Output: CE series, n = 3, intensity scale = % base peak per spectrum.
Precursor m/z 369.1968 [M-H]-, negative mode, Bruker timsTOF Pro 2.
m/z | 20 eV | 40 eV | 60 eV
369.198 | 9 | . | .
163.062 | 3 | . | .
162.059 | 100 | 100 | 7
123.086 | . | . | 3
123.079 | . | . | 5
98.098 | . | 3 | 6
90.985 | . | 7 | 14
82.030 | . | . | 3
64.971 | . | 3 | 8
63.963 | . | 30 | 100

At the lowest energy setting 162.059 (C6H12NO2S-) is the base peak; at the highest, 63.963 (O2S-) is.
FRAGMENTS	162.059 C6H12NO2S-; 90.985 C2H3O2S-; 63.963 O2S-
FORMULA	C17H30N4O3S
SMILES	c1nn(CC(C)C)c(C(C)C)c1NC(=O)N1CCS(=O)(=O)CC(C)C1
NAME	6-methyl-N-[1-(2-methylpropyl)-5-(propan-2-yl)-1H-pyrazol-4-yl]-1,1-dioxo-1lambda6,4-thiazepane-4-carboxamide
